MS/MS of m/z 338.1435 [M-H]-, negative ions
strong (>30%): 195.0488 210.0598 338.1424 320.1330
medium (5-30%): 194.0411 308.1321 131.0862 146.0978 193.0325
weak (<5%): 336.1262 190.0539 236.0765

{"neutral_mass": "339.1504", "formula": "C17H25NO4S", "smiles": "O=S(=O)(NCC1(CCO)CCOC1)c1ccc2c(c1)CCCC2", "instrument": "Bruker timsTOF Pro 2", "collision_energy": "40 eV", "ccs": "185.1"}
